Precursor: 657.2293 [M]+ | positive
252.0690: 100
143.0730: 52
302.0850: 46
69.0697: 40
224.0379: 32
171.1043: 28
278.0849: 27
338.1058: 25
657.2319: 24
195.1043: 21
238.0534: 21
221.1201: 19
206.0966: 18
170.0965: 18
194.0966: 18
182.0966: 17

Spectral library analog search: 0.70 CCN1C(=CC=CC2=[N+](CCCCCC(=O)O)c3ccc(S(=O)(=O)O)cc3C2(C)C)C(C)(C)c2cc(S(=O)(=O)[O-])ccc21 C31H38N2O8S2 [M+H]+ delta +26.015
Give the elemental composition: C33H41N2O8S2+
Which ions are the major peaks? 302.0850 C16H16NO3S+, 252.0690 C12H14NO3S+, 69.0697 C5H9+
Which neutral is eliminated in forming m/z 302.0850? C17H25NO5S
Structural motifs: carboxylic acid; aniline nitrogen; sulfonic acid; benzene ring
SMILES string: CCN1C(=CC=CC=CC2=[N+](CCCCCC(=O)O)c3ccc(S(=O)(=O)O)cc3C2(C)C)C(C)(C)c2cc(S(=O)(=O)O)ccc21
Instrument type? Orbitrap ID-X, MSn scans merged into one pseudo-MS2
Collision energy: NCE 20/40/45/60 merged
